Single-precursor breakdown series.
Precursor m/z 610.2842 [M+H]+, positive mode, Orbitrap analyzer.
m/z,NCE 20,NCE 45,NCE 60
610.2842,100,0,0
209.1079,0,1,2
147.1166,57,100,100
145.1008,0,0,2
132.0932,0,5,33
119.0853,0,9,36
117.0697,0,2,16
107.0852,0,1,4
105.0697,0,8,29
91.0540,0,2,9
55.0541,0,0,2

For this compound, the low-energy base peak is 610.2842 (C35H40N5O3S+) and the high-energy base peak is 147.1166 (C11H15+).
Elemental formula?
C35H39N5O3S
Structure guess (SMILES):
CCn1c(CCCc2ccc(-c3ccc(NS(=O)(=O)c4ccccc4)cn3)cc2)nn(Cc2ccc(C(C)(C)C)cc2)c1=O
